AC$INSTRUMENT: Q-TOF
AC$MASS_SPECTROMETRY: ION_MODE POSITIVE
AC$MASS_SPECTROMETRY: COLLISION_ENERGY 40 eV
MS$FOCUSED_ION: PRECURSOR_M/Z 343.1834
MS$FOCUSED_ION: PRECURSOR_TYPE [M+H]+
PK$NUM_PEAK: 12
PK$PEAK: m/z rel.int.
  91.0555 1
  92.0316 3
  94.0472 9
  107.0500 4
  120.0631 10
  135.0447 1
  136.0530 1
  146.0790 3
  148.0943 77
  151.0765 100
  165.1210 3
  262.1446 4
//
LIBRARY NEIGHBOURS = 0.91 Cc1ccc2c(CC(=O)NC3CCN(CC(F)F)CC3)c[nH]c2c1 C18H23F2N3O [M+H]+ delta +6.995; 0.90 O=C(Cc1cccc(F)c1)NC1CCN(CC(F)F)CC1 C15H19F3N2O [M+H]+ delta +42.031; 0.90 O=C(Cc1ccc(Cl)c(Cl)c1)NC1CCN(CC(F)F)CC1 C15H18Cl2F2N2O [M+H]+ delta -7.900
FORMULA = C17H24F2N2O3
FRAGMENTS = 262.1446 C15H20NO3+; 165.1210 C7H15F2N2+; 148.0943 C7H12F2N+; 120.0631 C5H8F2N+; 94.0472 C3H6F2N+; 92.0316 C3H4F2N+
RDBE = 6
GROUPS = amide, methoxy, tertiary amine, benzene ring, piperidine
SMILES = COc1ccc(CC(=O)NC2CCN(CC(F)F)CC2)cc1OC
